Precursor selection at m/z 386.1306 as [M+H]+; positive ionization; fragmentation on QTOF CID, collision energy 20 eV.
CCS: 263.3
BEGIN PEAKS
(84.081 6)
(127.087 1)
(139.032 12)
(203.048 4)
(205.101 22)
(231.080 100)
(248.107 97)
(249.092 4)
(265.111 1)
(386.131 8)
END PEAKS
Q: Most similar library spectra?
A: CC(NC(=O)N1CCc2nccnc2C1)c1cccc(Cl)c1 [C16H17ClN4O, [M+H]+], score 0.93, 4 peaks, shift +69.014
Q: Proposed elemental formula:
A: C17H24ClN3O3S
Q: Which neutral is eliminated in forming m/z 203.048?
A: C10H14ClN
Q: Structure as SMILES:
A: CC(NC(=O)N1CCC(N2CCCS2(=O)=O)CC1)c1ccc(Cl)cc1
